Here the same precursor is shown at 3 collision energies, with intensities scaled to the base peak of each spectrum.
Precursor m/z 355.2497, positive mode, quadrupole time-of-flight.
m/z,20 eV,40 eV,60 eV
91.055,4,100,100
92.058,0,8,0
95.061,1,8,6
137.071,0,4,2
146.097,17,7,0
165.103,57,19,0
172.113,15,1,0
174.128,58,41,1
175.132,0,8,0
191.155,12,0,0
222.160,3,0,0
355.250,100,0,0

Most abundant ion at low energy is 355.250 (C21H31N4O+); at high energy it is 91.055 (C7H7+).
ADDUCT: [M+H]+
FORMULA: C21H30N4O
SMILES: Cn1cc(C2OCCCC2NC2CCN(Cc3ccccc3)CC2)cn1
